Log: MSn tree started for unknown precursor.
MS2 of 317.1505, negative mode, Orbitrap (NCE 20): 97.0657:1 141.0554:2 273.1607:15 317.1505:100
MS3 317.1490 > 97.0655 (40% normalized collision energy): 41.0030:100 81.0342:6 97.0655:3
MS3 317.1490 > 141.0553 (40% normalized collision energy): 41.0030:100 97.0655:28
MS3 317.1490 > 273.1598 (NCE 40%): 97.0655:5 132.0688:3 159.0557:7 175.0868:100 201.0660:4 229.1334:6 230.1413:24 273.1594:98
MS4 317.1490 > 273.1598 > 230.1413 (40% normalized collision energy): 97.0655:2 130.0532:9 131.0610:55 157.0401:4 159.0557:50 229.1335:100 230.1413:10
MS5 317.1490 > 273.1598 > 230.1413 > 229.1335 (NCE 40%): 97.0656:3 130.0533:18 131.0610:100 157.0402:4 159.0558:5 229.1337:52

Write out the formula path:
C17H21N2O4- -(C11H12N2O3)-> C6H9O-
C17H21N2O4- -(C10H12N2O)-> C7H9O3-
C17H21N2O4- -(CO2)-> C16H21N2O2- -(C2H3O)-> C14H18N2O- -(H)-> C14H17N2O-
- Anyone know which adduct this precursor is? [M-H]-
- Predicted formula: C17H22N2O4
- What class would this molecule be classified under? Organoheterocyclic compounds > Indoles and derivatives
- Deduced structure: C(C(=O)O)C(C)(C)CC(=O)Nc1ccc2c(c1)CCN2C(C)=O
